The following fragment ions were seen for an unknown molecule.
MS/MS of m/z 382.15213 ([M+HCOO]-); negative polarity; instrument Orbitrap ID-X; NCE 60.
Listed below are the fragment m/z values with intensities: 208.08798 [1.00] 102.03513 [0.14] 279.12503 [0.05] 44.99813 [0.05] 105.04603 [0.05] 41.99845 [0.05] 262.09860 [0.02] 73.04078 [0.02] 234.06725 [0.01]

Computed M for [M+HCOO]-: 382.15213 - 44.9982 = 337.1539
Accurate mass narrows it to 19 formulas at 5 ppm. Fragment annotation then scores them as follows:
C18H19N5O2 +0.2 ppm, 100%
C9H21FN9O2P -0.2 ppm, 100%
C10H20F5N5O2 +0.6 ppm, 87%
C10H23N7O4S +2.1 ppm, 90%
Fragment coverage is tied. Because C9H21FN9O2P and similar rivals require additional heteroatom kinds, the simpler C18H19N5O2 is chosen (+0.2 ppm; RDBE 12).
Peak-by-peak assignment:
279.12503 C16H15N4O-, loss of C3H5NO3
208.08798 C13H10N3-, loss of C6H10N2O4
102.03513 C7H4N-, loss of C12H16N4O4
41.99845 CNO-, loss of C18H20N4O3; cyanate
Substructures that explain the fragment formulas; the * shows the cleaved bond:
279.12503 *NCCC(=O)Nc1ccc(-n2ncc3ccccc32)cc1
208.08798 *Nc1ccc(-n2ncc3ccccc32)cc1
On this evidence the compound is N-[4-(1H-indazol-1-yl)phenyl]-3-[(methylcarbamoyl)amino]propanamide (C18H19N5O2), SMILES CNC(=O)NCCC(=O)Nc1ccc(-n2ncc3ccccc32)cc1.
